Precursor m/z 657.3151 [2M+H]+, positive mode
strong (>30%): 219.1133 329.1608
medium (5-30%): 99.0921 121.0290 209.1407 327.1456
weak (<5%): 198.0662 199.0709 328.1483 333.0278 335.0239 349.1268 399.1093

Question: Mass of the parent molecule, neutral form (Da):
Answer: 328.1535
Question: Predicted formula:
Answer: C17H20N4O3
Question: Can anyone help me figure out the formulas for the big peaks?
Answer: 329.1608 C17H21N4O3+; 219.1133 C12H15N2O2+; 121.0290 C7H5O2+
Question: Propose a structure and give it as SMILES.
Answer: O=C(c1ccc(O)cc1)N1CCN(Cc2nc(C3CC3)no2)CC1
Question: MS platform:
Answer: Bruker timsTOF Pro 2
Question: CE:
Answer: 20/40/60 eV combined
Question: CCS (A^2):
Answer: 248.0
